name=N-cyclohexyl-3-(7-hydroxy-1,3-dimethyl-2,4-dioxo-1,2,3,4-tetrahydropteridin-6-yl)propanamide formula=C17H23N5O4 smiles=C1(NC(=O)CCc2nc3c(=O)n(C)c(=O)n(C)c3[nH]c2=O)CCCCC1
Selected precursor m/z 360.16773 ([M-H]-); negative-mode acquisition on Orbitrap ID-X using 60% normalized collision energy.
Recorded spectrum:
mz,intensity,formula
41.99810,77,CNO-
202.04909,28,C9H6N4O2-
205.03610,559,C8H5N4O3-
217.07258,226,C10H9N4O2-
219.05212,34,C9H7N4O3-
220.05962,999,C9H8N4O3-
233.06757,338,C10H9N4O3-
235.08312,33,C10H11N4O3-
260.07845,42,C11H10N5O3-
261.06239,103,C11H9N4O4-
278.08896,28,C11H12N5O4-
360.16765,109,C17H22N5O4-
